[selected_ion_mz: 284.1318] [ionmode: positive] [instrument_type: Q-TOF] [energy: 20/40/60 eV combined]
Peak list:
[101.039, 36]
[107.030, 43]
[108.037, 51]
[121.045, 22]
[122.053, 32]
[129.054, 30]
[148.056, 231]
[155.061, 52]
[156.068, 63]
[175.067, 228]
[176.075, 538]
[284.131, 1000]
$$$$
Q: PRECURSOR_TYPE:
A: [M+H]+
Q: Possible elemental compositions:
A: C14H21NO3S (+1.1 ppm), C15H14FN5 (+4.2 ppm), C10H20F2N3O2P (-5.6 ppm), C12H18FN5S (-7.7 ppm); 20 CHNOPSFCl formulas within 10 ppm
Q: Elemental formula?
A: C15H14FN5
Q: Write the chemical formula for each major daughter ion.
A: 176.075 C10H9FN2+, 175.067 C10H8FN2+, 155.061 C10H7N2+, 108.037 C7H5F+, 107.030 C7H4F+
Q: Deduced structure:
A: c1cn(-c2ccc(CNc3nccc(C)n3)cc2F)cn1
